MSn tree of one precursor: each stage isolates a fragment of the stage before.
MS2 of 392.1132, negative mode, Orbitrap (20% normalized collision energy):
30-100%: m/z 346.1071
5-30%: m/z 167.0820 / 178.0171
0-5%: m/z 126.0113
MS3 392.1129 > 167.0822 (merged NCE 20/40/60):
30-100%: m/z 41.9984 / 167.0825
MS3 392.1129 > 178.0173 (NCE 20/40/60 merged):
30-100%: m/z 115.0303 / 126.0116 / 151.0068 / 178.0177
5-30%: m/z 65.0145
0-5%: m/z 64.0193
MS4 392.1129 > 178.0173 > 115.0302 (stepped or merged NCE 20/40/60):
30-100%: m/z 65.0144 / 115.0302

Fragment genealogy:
C17H19ClN5O4- -(C9H8ClN3O2)-> C8H11N2O2-
C17H19ClN5O4- -(C9H14N2O4)-> C8H5ClN3-
Adduct: [M+HCOO]-
Formula: C16H18ClN5O2
Smiles: NC(=O)C1(NC(=O)c2cnn(-c3ccc(Cl)cc3)n2)CCCCC1
